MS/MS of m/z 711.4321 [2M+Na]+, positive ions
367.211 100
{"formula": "C19H28N4O2", "instrument": "Bruker timsTOF Pro 2", "collision_energy": "40 eV", "ccs": "262.6"}
